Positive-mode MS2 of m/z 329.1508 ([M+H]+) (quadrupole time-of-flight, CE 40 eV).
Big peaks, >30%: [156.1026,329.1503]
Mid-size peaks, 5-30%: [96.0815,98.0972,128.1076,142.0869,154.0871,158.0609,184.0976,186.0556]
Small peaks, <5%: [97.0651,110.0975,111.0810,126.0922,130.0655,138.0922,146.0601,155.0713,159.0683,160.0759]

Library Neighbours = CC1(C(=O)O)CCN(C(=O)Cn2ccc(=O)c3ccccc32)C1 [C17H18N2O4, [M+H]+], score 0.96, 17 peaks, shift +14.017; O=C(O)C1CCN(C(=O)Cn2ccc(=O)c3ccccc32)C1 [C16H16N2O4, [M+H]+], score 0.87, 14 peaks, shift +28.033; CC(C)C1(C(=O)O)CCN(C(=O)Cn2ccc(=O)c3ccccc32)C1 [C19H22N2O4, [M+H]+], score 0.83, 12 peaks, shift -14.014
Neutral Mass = 328.1423
Formula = C18H20N2O4
Precursor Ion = C18H21N2O4+
Fragments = 156.1026 C8H14NO2+, 98.0972 C6H12N+, 96.0815 C6H10N+
Smiles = CC1CN(C(=O)Cn2ccc(=O)c3ccccc32)CC1(C)C(=O)O
